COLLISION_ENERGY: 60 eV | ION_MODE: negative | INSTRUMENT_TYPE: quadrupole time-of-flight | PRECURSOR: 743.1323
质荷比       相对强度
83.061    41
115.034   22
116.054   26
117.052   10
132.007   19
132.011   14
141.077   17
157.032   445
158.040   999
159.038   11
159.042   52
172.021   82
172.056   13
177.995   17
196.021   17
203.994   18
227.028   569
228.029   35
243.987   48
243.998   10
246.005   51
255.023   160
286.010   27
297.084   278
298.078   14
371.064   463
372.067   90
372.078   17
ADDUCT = [2M-H]-
FORMULA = C14H14F2N4O4S
SMILES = n1nc(O)n(CCC)c1SCC(=O)Nc1ccc2c(c1)OC(F)(F)O2
NAME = N-(2,2-difluoro-1,3-dioxaindan-5-yl)-2-[(5-hydroxy-4-propyl-4H-1,2,4-triazol-3-yl)sulfanyl]acetamide
